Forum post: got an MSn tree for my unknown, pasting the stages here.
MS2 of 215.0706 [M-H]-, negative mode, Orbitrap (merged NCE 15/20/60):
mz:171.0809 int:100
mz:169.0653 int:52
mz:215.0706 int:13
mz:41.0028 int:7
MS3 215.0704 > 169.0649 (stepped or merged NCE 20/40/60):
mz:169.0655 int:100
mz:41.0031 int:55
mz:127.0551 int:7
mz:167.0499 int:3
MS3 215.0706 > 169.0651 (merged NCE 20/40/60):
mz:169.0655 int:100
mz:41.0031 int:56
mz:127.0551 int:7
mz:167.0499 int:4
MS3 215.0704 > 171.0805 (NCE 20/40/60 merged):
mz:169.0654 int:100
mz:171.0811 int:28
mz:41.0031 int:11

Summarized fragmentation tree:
C13H11O3- -(CH2O2)-> C12H9O-
C13H11O3- -(CH2O2)-> C12H9O-
C13H11O3- -(CO2)-> C12H11O-
What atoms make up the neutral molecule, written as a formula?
C13H12O3
2D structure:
OC(C)(C(=O)O)c1cccc2ccccc12
